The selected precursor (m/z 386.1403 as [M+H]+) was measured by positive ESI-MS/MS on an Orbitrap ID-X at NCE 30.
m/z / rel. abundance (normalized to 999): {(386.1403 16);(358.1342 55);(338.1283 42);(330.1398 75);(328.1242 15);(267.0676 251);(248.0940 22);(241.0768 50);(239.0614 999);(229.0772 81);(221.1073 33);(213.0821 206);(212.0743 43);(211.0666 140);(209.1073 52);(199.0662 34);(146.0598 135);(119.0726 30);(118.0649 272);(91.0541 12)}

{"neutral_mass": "385.1339", "formula": "C22H16FN5O", "rdbe": "17", "groups": "amide; benzene ring; pyridine; aryl fluoride", "smiles": "O=C(c1nnn(-c2ccccc2F)c1-c1ccccn1)N1CCc2ccccc21"}
